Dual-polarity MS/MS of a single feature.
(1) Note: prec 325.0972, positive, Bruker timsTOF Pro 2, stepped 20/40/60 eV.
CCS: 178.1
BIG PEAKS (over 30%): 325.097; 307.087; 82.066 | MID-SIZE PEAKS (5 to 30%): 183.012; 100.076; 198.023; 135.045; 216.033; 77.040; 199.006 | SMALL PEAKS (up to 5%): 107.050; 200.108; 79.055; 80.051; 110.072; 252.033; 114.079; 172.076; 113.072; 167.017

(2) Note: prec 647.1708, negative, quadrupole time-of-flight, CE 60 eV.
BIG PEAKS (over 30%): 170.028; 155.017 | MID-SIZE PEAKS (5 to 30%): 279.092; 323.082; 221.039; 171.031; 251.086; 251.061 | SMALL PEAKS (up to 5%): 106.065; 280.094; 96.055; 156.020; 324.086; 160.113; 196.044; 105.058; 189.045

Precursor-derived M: 324.0899 from 325.0972 as [M+H]+, 324.0890 from 647.1708 as [2M-H]-.
{"formula": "C13H16N4O4S", "fragments": "from the [2M-H]- precursor, 323.082 C13H15N4O4S-; 279.092 C12H15N4O2S-; 251.061 C10H11N4O2S-; 170.028 C7H8NO2S-; 155.017 C7H7O2S-", "smiles": "Cc1cc(C(=O)O)cc(S(=O)(=O)NCc2cn(CC)nn2)c1"}
